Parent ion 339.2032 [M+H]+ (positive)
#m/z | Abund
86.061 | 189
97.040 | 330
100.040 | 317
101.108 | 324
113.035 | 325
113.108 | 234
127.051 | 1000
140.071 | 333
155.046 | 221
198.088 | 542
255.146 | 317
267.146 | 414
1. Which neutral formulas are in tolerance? C16H32ClFN2S (+0.1 ppm), C16H26N4O4 (+1.5 ppm), C14H31FN4S2 (-4.4 ppm), C15H30O8 (+5.5 ppm); 27 CHNOPSFCl formulas within 10 ppm
2. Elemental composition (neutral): C16H26N4O4
3. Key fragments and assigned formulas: 267.146 C12H19N4O3+, 198.088 C8H12N3O3+, 140.071 C7H10NO2+, 127.051 C5H7N2O2+, 97.040 C4H5N2O+
4. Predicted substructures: amide, tertiary amine, piperazine
5. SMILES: Cc1noc(COCC(=O)N2CCN(C3CCOCC3)CC2C)n1
6. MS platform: Bruker timsTOF Pro 2
7. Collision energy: 40 eV
8. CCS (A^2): 174.8
